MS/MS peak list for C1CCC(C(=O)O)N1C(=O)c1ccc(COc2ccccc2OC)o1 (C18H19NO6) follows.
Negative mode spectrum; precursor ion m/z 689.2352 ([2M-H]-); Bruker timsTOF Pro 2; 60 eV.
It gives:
- over 30%: 123.0456 108.0217
- 5 to 30%: 300.1258 177.0797
- up to 5%: 176.0705 114.0576
